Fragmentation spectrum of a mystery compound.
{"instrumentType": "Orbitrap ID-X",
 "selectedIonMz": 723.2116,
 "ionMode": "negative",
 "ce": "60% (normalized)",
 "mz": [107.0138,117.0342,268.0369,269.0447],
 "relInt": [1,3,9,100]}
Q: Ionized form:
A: [M-H]-
Q: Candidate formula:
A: C33H40O18
Q: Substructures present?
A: phenol, alcohol, glycoside, benzene ring
Q: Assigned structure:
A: CC1OC(OCC2OC(Oc3cc(O)c4c(=O)cc(-c5ccc(O)cc5)oc4c3)C(OC3OC(C)C(O)C(O)C3O)C(O)C2O)C(O)C(O)C1O
Q: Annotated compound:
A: Ligustroflavone
Q: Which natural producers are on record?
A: Ligustrum vulgare
